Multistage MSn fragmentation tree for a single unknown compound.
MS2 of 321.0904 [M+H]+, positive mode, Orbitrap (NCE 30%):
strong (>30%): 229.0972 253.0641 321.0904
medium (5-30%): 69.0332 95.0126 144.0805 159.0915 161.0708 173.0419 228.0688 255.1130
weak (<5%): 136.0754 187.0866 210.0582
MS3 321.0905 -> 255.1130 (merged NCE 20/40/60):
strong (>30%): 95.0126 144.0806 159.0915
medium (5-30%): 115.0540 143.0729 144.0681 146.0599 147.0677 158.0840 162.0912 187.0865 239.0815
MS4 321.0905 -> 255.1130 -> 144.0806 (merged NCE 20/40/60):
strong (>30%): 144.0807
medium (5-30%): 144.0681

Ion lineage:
C15H17N2O4S+ -(H2O2S)-> C15H15N2O2+ -(C5H5NO2)-> C10H10N+
What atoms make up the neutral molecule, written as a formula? C15H16N2O4S. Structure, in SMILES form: C(=O)(Nc1cc(N2CCCS2(=O)=O)ccc1C)c1ccco1.
